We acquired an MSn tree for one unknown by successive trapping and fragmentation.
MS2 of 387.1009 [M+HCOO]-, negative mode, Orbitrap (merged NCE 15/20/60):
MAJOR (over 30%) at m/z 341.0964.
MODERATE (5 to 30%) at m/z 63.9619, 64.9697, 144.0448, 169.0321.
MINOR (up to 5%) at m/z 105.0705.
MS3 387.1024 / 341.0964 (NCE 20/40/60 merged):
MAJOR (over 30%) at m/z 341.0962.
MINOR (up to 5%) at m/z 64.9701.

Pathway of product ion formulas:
C19H19N2O5S-, minus CH2O2 gives C18H17N2O3S-
{"formula": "C18H18N2O3S", "smiles": "c1c(S(=O)(=O)NCc2cncc(-c3ccco3)c2)ccc(C)c1C"}
